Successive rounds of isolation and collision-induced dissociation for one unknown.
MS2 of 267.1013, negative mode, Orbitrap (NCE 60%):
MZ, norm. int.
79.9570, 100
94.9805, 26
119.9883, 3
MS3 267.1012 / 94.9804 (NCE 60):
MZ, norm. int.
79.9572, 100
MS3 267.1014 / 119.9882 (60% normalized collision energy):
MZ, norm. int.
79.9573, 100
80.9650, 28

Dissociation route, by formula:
C9H19N2O5S-, minus C8H16N2O2 gives CH3O3S-
C9H19N2O5S-, minus C6H15N2O2 gives C3H4O3S-
Adduct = [M-H]-
Formula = C9H20N2O5S
Class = Piperazines
Name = HEPPSO
Smiles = O=S(=O)(O)CC(O)CN1CCN(CCO)CC1
